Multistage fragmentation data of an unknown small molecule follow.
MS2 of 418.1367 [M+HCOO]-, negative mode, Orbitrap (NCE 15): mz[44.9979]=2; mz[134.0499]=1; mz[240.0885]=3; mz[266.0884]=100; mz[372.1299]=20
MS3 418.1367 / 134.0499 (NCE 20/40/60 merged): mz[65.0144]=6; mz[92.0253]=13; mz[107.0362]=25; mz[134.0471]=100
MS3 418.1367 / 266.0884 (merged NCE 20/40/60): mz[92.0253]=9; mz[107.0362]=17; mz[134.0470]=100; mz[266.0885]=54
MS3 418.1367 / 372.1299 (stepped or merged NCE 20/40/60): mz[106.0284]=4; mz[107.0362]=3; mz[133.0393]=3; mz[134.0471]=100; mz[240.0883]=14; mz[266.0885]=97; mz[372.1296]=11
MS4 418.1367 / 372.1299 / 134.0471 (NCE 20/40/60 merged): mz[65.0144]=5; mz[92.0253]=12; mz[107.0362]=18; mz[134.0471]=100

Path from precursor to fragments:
C18H20N5O7-, minus C8H8O3 gives C10H12N5O4-
C18H20N5O7-, minus CH2O2 gives C17H18N5O5-, minus C12H14O5 gives C5H4N5-
Deduce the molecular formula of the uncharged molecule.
C17H19N5O5
Likely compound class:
Purine nucleosides
What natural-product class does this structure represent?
Carbohydrates; Nucleosides
What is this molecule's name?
N6-(4-Hydroxybenzyl)-adenosine
What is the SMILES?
C(O)C1OC(n2cnc3c(NCc4ccc(O)cc4)ncnc32)C(O)C1O
What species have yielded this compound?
Solanum lycopersicum, Gastrodia elata
